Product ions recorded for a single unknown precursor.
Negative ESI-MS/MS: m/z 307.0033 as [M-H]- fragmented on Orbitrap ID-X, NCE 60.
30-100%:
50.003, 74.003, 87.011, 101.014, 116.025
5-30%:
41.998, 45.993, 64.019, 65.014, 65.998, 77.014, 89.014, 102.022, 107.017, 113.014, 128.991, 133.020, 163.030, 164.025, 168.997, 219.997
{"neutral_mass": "308.0112", "precursor_ion": "C12H5ClFN4O3-", "fragments": "128.991 C6H3ClF-; 116.025 C6H2N3-; 102.022 C6H2N2-; 101.014 C6HN2-; 45.993 NO2-", "formula": "C12H6ClFN4O3", "rdbe": "11", "class": "Organoheterocyclic compounds > Benzoxadiazoles", "groups": "aniline nitrogen, nitro, benzene ring, aryl fluoride, aryl chloride", "smiles": "O=[N+]([O-])c1c(Nc2cc(F)cc(Cl)c2)ccc2nonc12"}
